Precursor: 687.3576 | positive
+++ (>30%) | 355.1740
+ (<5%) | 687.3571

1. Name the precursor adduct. [2M+Na]+
2. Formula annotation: C17H24N4O3
3. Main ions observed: 355.1740 C17H24N4NaO3+
4. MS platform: Bruker timsTOF Pro 2
5. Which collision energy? 20 eV
6. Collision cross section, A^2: 283.8
